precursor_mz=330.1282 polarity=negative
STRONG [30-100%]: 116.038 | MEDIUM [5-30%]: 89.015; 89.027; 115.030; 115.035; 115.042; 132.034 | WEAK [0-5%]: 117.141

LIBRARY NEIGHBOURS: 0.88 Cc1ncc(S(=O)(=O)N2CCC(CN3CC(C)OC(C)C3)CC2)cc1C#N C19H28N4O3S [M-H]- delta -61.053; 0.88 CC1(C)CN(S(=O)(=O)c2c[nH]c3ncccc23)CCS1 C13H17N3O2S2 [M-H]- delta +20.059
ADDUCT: [M-H]-
FORMULA: C17H21N3O2S
SMILES: Cc1ncc(S(=O)(=O)N2CCCC3(CC=CCC3)C2)cc1C#N
INSTRUMENT: Bruker timsTOF Pro 2
COLLISION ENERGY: 60 eV
CCS: 177.1
